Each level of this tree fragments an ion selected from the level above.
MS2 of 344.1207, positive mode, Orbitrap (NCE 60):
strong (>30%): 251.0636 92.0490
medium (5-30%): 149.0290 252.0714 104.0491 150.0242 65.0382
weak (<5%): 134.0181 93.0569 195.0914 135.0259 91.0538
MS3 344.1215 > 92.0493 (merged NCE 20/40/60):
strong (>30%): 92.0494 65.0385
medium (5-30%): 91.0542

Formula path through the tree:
C21H18N3S+ -(C15H12N2S)-> C6H6N+
Adduct	[M+H]+
Formula	C21H17N3S
Smiles	c1ccc(N=c2scc(-c3ccccc3)n2Cc2cccnc2)cc1
